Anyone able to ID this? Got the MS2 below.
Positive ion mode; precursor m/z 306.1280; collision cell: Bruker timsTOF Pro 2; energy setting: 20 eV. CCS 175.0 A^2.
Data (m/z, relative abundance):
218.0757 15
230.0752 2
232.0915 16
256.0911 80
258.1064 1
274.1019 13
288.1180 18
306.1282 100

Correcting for [M+H]+, the parent compound comes out at 306.1280 - 1.0073 = 305.1207 Da.
10 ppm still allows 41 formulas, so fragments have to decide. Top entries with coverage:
C15H19N3O2S +3.0 ppm, 100%
C13H21FNO4P +4.9 ppm, 66%
C10H17F2N7S -8.8 ppm, 79%
C8H20FN3O8 -8.9 ppm, 57%
C12H20F5NS -9.6 ppm, 79%
m/z 288.1180 cannot arise from C10H17F2N7S, but from C15H19N3O2S it is readily C15H18N3OS+.
The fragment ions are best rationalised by C15H19N3O2S (delta +3.0 ppm, RDBE 8).
Fragment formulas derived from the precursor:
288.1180 C15H18N3OS+, loss of water (H2O)
274.1019 C14H16N3OS+, loss of methanol (CH4O)
256.0911 C14H14N3S+, loss of CH6O2
232.0915 C12H14N3S+, loss of C3H6O2
218.0757 C11H12N3S+, loss of C4H8O2
The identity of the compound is COCC(O)CSc1n[nH]c(-c2ccc3c(c2)CCC3)n1, formula C15H19N3O2S.
